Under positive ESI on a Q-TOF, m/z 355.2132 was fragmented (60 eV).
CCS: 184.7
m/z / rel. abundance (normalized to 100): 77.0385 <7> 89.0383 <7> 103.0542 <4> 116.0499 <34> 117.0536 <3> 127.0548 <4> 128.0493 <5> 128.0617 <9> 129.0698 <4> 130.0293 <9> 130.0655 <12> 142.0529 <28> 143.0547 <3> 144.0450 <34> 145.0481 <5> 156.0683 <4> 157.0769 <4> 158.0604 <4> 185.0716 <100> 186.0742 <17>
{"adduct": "[M+H]+", "formula": "C20H26N4O2", "smiles": "CC1C(N2CCOCC2)CCN1C(=O)c1cn(C)nc1-c1ccccc1", "name": "4-[(2R,3R)-2-methyl-1-(1-methyl-3-phenyl-1H-pyrazole-4-carbonyl)pyrrolidin-3-yl]morpholine"}
